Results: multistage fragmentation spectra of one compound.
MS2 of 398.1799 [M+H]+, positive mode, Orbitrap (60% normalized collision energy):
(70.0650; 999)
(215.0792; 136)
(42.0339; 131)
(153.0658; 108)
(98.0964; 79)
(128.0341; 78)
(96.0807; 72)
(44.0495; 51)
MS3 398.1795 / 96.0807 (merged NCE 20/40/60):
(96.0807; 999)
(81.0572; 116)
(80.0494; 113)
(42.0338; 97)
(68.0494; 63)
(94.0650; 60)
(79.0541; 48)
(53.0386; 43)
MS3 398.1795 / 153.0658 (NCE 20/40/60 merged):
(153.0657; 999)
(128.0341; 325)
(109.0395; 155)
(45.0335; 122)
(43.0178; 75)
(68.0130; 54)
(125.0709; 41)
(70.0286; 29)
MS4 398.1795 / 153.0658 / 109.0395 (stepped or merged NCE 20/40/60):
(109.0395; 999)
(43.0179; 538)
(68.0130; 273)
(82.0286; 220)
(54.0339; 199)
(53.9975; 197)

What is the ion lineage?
C18H23F3N5O2+, minus C12H13F3N4O2 gives C6H10N+
C18H23F3N5O2+, minus C11H14F3N3 gives C7H9N2O2+, minus C2H4O gives C5H5N2O+
Formula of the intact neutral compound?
C18H22F3N5O2
Resolved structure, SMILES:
Cc1cnc(C(=O)N2CCn3c(C(F)(F)F)nc(C4CCN(C)CC4)c3C2)o1
